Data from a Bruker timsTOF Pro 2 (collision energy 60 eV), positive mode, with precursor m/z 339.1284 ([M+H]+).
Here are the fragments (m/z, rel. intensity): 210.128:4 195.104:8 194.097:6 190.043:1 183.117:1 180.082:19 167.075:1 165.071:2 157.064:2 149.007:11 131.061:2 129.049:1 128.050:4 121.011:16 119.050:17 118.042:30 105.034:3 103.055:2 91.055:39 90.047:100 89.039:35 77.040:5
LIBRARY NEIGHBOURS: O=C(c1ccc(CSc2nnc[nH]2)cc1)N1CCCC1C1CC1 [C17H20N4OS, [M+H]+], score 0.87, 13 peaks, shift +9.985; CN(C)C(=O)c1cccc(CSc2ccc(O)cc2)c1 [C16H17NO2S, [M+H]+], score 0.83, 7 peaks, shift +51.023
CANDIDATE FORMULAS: C19H24Cl2O (+2.1 ppm), C18H18N4OS (+2.9 ppm), C7H18ClF3N8O2 (+5.3 ppm), C15H16F2N4O3 (+6.1 ppm); 72 CHNOPSFCl formulas within 10 ppm
FORMULA: C18H18N4OS
PRECURSOR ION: C18H19N4OS+
DIAGNOSTIC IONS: 91.055 = benzyl/tropylium; 77.040 = phenyl
GROUPS: amide, thioether, benzene ring
SMILES: CCc1cccc(NC(=O)c2ccc(CSc3nnc[nH]3)cc2)c1
